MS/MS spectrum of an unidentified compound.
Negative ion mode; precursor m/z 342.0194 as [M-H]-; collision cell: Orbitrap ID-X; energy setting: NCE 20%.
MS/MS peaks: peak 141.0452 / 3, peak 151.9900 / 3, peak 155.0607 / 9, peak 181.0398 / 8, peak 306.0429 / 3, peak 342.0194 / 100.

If [M-H]- is correct, the neutral compound is 342.0194 + 1.0073 = 343.0267 Da.
59 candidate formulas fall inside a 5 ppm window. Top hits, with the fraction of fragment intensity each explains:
C15H7ClFN5O2 -1.6 ppm, 100%
C7H9Cl2F2N9O -2.5 ppm, 100%
C16H11ClN3O2P -3.1 ppm, 100%
C17H11Cl2N3O -3.6 ppm, 100%
Parsimony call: C17H11Cl2N3O (-3.6 ppm, RDBE 13) beats C15H7ClFN5O2, which covers the fragments equally but needs more heteroatom kinds.
Explaining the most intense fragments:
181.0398 C11H5N2O-, loss of C6H5Cl2N
155.0607 C10H7N2-, loss of C7H3Cl2NO
141.0452 C9H5N2-, loss of C8H5Cl2NO
Give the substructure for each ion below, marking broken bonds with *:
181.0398 *C(=O)Cn1cc(C#N)c2ccccc21
155.0607 *Cn1cc(C#N)c2ccccc21
141.0452 *n1cc(C#N)c2ccccc21
In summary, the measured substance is N#Cc1cn(CC(=O)Nc2cccc(Cl)c2Cl)c2ccccc12, of composition C17H11Cl2N3O.
